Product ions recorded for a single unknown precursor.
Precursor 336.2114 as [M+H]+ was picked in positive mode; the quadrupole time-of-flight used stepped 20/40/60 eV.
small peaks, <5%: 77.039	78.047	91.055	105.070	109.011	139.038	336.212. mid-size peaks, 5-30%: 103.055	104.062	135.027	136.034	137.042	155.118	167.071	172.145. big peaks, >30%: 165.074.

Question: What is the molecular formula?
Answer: C18H29N3OS
Question: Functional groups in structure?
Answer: tertiary amine, urea, thioether, benzene ring, pyrrolidine
Question: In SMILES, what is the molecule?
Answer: CCSc1ccc(C(C)NC(=O)N2CCC(CN(C)C)C2)cc1
